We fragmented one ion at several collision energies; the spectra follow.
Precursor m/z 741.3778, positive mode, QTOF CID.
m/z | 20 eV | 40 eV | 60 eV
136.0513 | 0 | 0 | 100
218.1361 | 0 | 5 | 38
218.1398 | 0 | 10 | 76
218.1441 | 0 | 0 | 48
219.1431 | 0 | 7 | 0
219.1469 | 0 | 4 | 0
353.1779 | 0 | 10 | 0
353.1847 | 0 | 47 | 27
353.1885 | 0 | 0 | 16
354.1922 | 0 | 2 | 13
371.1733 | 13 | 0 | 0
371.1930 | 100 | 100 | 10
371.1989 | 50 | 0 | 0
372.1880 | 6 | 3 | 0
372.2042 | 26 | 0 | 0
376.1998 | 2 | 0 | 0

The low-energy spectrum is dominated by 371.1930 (C17H23N8O2+), the high-energy spectrum by 136.0513 (C6H6N3O+).
1. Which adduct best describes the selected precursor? [2M+H]+
2. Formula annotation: C17H22N8O2
3. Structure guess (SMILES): CNc1cnc(C(=O)NC2CCCC2NC(=O)c2cnc(NC)cn2)cn1
